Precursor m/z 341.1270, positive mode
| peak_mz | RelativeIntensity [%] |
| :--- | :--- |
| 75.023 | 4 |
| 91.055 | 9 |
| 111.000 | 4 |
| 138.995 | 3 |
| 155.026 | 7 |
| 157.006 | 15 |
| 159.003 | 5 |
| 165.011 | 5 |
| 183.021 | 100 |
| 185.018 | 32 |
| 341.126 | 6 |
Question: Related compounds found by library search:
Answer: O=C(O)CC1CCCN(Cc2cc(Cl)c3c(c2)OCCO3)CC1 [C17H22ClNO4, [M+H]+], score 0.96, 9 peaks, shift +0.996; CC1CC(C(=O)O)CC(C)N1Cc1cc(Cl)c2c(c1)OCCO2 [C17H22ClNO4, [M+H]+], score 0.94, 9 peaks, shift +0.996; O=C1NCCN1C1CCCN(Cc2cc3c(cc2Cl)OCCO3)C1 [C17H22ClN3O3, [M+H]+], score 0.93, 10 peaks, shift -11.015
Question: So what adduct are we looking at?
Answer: [M+H]+
Question: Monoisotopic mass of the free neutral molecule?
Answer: 340.1190
Question: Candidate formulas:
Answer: C16H21ClN2O4 (+2.2 ppm), C19H17FN2O3 (-7.6 ppm), C12H22F5O3P (-8.7 ppm); 72 CHNOPSFCl formulas within 10 ppm
Question: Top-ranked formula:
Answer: C16H21ClN2O4
Question: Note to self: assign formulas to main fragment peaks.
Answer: 183.021 C9H8ClO2+; 165.011 C9H6ClO+; 157.006 C7H6ClO2+; 155.026 C8H8ClO+; 111.000 C6H4Cl+; 91.055 C7H7+; 75.023 C6H3+
Question: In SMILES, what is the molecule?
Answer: C1CCC(CN(CC(N)=O)Cc2cc(Cl)c3c(c2)OCCO3)O1
Question: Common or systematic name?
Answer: 2-{[(8-chloro-2,3-dihydro-1,4-benzodioxin-6-yl)methyl][(oxolan-2-yl)methyl]amino}acetamide
Question: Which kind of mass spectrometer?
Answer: Bruker timsTOF Pro 2
Question: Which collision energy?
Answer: stepped 20/40/60 eV
Question: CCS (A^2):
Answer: 179.5
